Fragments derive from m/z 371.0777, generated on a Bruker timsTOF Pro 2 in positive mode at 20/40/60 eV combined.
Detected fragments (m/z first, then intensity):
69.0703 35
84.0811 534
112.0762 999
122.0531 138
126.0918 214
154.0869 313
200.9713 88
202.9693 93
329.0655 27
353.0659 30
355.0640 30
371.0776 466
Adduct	[M+H]+
Fragments	154.0869 C8H12NO2+, 126.0918 C7H12NO+, 122.0531 C8H7F+, 112.0762 C6H10NO+, 84.0811 C5H10N+
Diagnostic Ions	84.0811 = tetrahydropyridinium (piperidine type)
Formula	C16H20BrFN2O2
Smiles	CC(=O)N1CCCC(C(=O)NCCc2ccc(F)c(Br)c2)C1
